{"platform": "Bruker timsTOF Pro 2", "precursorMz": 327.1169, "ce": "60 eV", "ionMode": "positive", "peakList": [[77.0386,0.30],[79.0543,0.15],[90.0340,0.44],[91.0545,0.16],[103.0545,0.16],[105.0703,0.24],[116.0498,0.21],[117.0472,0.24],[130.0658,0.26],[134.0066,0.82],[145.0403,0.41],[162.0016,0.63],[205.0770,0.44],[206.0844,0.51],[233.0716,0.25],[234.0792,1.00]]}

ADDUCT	[M+H]+
NEUTRAL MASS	326.1089
PRECURSOR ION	C18H19N2O2S+
DIAGNOSTIC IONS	77.0386 = phenyl
FORMULA	C18H18N2O2S
SMILES	Cc1cccc(-n2c(SCCO)nc3ccccc3c2=O)c1C
